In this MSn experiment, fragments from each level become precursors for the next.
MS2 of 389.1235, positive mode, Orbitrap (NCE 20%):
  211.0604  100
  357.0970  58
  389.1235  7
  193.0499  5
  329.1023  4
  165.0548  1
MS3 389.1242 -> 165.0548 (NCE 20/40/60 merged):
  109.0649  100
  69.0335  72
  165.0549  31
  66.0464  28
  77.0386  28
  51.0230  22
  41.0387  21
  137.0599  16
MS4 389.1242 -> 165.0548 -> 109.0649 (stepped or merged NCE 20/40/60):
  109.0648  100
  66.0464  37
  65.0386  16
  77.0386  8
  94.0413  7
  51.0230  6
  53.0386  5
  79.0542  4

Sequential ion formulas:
C20H21O8+ -(C11H12O5)-> C9H9O3+ -(C2O2)-> C7H9O+
{"adduct": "[M+H]+", "formula": "C20H20O8", "smiles": "CC=Cc1occ(C(=O)c2c(OC)cc(OC)cc2C(=O)OC)c(=O)c1OC", "name": "3-O-methylfunicone", "main_family": "Trichocomaceae"}
